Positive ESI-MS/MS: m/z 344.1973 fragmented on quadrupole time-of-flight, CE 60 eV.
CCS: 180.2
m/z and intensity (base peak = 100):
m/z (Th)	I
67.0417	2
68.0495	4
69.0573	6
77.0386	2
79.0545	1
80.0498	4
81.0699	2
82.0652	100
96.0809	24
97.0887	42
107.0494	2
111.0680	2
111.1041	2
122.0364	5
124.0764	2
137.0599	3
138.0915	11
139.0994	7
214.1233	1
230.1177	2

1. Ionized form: [M+H]+
2. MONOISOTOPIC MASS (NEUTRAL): 343.1896
3. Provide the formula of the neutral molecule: C19H25N3O3
4. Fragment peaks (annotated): 97.0887 C6H11N+; 96.0809 C6H10N+; 82.0652 C5H8N+
5. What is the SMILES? COc1ccccc1OCC(=O)N1CCCCC1Cn1cc(C)cn1
